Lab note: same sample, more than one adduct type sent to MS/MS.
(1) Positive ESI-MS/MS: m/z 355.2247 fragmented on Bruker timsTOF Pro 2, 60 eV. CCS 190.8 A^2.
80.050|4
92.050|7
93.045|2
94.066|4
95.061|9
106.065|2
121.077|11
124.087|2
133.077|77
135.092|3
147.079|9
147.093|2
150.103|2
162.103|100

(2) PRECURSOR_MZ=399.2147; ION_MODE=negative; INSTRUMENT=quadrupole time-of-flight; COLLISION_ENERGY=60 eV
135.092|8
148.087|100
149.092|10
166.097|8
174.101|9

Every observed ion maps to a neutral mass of 354.2174 from 355.2247 as [M+H]+, 354.2165 from 399.2147 as [M+HCOO]-.
- Formula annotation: C19H26N6O
- Fragmentation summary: from the [M+H]+ precursor, 162.103 C9H12N3+, 133.077 C8H9N2+, 121.077 C7H9N2+, 95.061 C5H7N2+, 92.050 C6H6N+
- Putative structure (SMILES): Cc1cc(NCC2CCC(=O)N(C)C2c2cnn(C)c2)nc(C2CC2)n1
